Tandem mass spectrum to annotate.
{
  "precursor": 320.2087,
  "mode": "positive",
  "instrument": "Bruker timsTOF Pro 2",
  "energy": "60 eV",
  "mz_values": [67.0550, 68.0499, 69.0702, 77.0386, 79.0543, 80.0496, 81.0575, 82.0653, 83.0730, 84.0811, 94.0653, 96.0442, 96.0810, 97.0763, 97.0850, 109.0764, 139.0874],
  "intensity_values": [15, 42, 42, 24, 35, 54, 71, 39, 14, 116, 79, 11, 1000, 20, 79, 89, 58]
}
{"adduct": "[M+H]+", "formula": "C16H25N5O2", "groups": "methoxy; tertiary amine; pyrrolidine; pyrazole", "smiles": "COCCc1noc(CN2CCCC2Cn2nc(C)cc2C)n1", "name": "5-({2-[(3,5-dimethyl-1H-pyrazol-1-yl)methyl]pyrrolidin-1-yl}methyl)-3-(2-methoxyethyl)-1,2,4-oxadiazole"}
